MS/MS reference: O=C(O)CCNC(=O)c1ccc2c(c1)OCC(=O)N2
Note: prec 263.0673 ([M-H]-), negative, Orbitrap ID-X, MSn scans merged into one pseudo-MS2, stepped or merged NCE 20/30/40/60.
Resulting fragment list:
41.9983 : 73% CNO-
90.0349 : 6% C6H4N-
93.0346 : 17% C6H5O-
106.0298 : 4% C6H4NO-
118.0299 : 32% C7H4NO-
120.0454 : 38% C7H6NO-
124.0401 : 3%
148.0403 : 72% C8H6NO2-
163.0512 : 8% C8H7N2O2-
191.0457 : 100% C9H7N2O3-
203.0461 : 4% C10H7N2O3-
263.0665 : 85% C12H11N2O5-
